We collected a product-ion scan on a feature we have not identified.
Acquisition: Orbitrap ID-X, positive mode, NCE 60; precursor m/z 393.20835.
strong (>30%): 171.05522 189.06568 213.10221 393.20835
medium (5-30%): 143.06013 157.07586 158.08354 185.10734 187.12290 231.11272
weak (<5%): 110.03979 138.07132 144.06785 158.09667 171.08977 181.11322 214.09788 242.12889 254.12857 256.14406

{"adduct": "[M+H]+", "formula": "C23H25FN4O", "name": "1-(4-FLUOROPHENYL)-4-[1-PROPYL-4-(PYRIDIN-4-YL)-1H-PYRROLE-2-CARBONYL]PIPERAZINE", "smiles": "CCCn1cc(-c2ccncc2)cc1C(=O)N1CCN(c2ccc(F)cc2)CC1"}
